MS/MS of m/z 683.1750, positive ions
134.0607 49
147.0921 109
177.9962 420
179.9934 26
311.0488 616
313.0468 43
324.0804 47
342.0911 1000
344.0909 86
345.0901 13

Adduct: [2M+H]+
Neutral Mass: 341.0834
Formula: C17H15N3O3S
Precursor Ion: C34H31N6O6S2+
Fragments: 324.0804 C17H14N3O2S+, 177.9962 C8H4NO2S+, 147.0921 C9H11N2+, 134.0607 C8H8NO+
Rdbe: 12
Smiles: CNC(=O)c1ccc(C)c(NC(=O)c2csc(-c3ccoc3)n2)c1
Instrument: Bruker timsTOF Pro 2
Collision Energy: 20/40/60 eV combined
Ccs: 243.5
